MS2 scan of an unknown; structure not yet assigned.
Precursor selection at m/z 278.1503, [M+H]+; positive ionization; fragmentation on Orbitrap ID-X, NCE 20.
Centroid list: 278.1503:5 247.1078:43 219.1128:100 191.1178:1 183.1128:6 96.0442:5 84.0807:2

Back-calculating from [M+H]+, 278.1503 - 1.0073 yields a neutral mass of 277.1430 Da.
Neutral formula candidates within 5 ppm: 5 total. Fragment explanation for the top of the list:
C14H19N3O3 +1.4 ppm, 100%
C12H21F2N3S +2.2 ppm, 29%
C9H20ClN7O +4.5 ppm, 68%
In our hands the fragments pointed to C14H19N3O3: +1.4 ppm, RDBE 7.
Proposed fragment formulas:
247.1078 C13H15N2O3+, loss of methylamine (CH5N)
219.1128 C12H15N2O2+, loss of C2H5NO
183.1128 C9H15N2O2+, loss of C5H5NO
96.0442 C5H6NO+, loss of C9H14N2O2
Interpreted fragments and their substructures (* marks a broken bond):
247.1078 *C(=O)C1CCCCN1C(=O)COc1cccnc1
219.1128 *C1CCCCN1C(=O)COc1cccnc1
183.1128 *CC(=O)N1CCCCC1C(=O)NC
96.0442 *Oc1cccnc1
Compound: CNC(=O)C1CCCCN1C(=O)COc1cccnc1; Formula: C14H19N3O3
